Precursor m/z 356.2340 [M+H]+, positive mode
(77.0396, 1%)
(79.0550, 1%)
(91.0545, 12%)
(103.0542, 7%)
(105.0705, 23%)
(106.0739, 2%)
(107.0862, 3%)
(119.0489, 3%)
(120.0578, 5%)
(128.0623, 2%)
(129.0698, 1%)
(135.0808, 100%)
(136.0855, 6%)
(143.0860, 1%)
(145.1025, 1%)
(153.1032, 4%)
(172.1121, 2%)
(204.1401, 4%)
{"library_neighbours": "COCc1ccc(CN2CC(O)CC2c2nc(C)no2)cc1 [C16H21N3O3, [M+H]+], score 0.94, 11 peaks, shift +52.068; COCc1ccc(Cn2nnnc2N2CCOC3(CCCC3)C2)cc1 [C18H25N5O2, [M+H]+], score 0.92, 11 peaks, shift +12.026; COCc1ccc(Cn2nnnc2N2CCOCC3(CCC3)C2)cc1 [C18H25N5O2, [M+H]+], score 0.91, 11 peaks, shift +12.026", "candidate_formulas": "C13H31ClFN7O (+1.3 ppm), C21H29N3O2 (+2.1 ppm), C16H30ClN7 (+4.5 ppm), C17H35ClFNO3 (-6.3 ppm), C18H30F5N (-8.8 ppm); 31 CHNOPSFCl formulas within 10 ppm", "formula": "C21H29N3O2", "smiles": "COCc1ccc(CN2CCC(Oc3ccnc(CN(C)C)c3)C2)cc1", "name": "({4-[(1-{[4-(methoxymethyl)phenyl]methyl}pyrrolidin-3-yl)oxy]pyridin-2-yl}methyl)dimethylamine", "instrument": "Bruker timsTOF Pro 2", "collision_energy": "40 eV", "ccs": "181.9"}
